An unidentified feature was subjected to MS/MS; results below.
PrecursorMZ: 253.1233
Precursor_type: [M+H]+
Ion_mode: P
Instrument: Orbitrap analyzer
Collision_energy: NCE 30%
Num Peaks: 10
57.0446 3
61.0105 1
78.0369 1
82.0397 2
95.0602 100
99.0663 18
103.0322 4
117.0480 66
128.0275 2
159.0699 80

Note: [M+H]+ assumed; M = 253.1233 - 1.0073 = 252.1160 Da.
Formula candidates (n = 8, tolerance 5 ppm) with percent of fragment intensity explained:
C11H22Cl2N2 +0.1 ppm, 1%
C10H16N6S +1.2 ppm, 100%
C9H18ClFN4O +2.8 ppm, 8%
C7H17FN6OS -3.3 ppm, 100%
C8H18FN4O2P +3.5 ppm, 44%
Parsimony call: C10H16N6S (+1.2 ppm, RDBE 6) beats C7H17FN6OS, which covers the fragments equally but needs more heteroatom kinds.
Taking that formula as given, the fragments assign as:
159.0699 C5H11N4S+, loss of C5H6N2
117.0480 C4H9N2S+, loss of C6H8N4
99.0663 C3H7N4+, loss of C7H10N2S
95.0602 C5H7N2+, loss of C5H10N4S
57.0446 C2H5N2+, loss of C8H12N4S
Substructure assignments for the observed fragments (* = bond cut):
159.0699 *SCCNC(=NC)NC#N
117.0480 *SCCNC(*)=NC
99.0663 *NC(=NC)NC#N
95.0602 *Cc1nc[nH]c1C
This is cimetidine (C10H16N6S): CN=C(NC#N)NCCSCc1nc[nH]c1C
Stereo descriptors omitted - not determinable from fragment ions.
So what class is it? Imidazoles
